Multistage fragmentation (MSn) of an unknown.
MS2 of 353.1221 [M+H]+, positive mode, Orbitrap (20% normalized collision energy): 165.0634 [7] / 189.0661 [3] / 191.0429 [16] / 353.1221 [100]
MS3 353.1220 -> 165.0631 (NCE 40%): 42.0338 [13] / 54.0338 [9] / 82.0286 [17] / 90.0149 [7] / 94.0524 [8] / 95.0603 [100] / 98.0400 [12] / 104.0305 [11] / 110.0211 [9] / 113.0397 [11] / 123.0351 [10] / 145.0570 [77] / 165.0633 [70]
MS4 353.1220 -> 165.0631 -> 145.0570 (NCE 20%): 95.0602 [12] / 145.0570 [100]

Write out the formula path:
C16H16F3N4O2+ -(C10H8N2O2)-> C6H8F3N2+ -(FH)-> C6H7F2N2+
{"formula": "C16H15F3N4O2", "smiles": "Cc1nn(CC(F)(F)F)cc1C(=O)Nc1ccc2c(c1)C(=O)NCC2"}
